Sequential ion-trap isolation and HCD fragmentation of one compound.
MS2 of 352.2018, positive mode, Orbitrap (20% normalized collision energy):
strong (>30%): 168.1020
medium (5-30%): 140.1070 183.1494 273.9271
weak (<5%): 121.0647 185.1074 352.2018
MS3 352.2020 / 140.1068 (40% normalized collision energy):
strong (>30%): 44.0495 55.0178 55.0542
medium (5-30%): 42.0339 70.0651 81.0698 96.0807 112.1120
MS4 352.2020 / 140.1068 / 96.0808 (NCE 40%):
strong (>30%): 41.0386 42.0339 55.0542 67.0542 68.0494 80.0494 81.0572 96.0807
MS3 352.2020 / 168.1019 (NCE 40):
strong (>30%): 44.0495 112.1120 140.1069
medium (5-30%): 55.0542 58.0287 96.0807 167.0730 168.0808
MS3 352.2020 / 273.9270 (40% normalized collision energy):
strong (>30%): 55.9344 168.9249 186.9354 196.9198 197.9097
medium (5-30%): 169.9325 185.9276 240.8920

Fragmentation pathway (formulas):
C21H26N3O2+, minus C13H12N2O gives C8H14NO+, minus C2H4O gives C6H10N+
C21H26N3O2+, minus C12H12N2 gives C9H14NO2+
Identify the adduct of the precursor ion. [M+H]+
Neutral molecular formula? C21H25N3O2
Which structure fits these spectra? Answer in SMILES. C(C(=O)NC(c1ccccc1)c1ccccn1)N1CCCCCCC1=O
